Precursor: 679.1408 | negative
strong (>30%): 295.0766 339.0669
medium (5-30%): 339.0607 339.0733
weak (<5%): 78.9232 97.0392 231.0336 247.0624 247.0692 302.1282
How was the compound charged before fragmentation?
[2M-H]-
Determine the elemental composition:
C14H14ClFN4O3
Structure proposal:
CC(C)(NC(=O)Cn1cc(C(=O)O)nn1)c1cccc(Cl)c1F
Which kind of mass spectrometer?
Bruker timsTOF Pro 2
Energy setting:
20 eV
Collision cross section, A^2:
244.0
